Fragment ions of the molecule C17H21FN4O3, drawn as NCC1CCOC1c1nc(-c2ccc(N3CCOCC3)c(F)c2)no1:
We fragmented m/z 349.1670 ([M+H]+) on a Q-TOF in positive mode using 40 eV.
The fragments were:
mz = np.array([222.104,128.071,180.082,178.077,109.045,71.050,100.076,206.085,152.087,138.072,117.057,135.049,148.044,137.064,124.056,122.041])
rel = np.array([100.0,18.3,16.1,11.6,11.5,10.7,10.0,8.7,5.9,4.8,3.9,3.8,3.7,3.6,3.5,3.4])
ion = ["C11H13FN3O+","","C10H11FNO+","C9H9FN3+","C7H6F+","C4H7O+","C5H10NO+","C11H11FN2O+","C9H11FN+","C8H9FN+","","","C8H5FN2+","C8H8FN+","C7H7FN+","C7H5FN+"]
CCS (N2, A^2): 193.4
